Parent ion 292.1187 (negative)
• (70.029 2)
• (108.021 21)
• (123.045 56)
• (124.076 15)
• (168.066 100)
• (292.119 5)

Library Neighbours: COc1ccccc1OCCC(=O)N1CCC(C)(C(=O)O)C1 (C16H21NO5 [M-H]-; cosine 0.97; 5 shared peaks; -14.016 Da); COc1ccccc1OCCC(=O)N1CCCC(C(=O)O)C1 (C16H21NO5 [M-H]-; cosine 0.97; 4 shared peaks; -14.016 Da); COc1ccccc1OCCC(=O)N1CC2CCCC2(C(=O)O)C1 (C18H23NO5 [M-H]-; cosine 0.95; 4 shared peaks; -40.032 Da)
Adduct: [M-H]-
Candidate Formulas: C15H19NO5 (-1.2 ppm), C10H19F4NO4 (+3.3 ppm), C8H19N7O3S (-3.5 ppm), C16H23NS2 (-4.1 ppm); 24 CHNOPSFCl formulas within 10 ppm
Formula: C15H19NO5
Smiles: COc1ccccc1OCCC(=O)N1CCC(C(=O)O)C1
Instrument: Bruker timsTOF Pro 2
Collision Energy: 20 eV
Ccs: 182.4
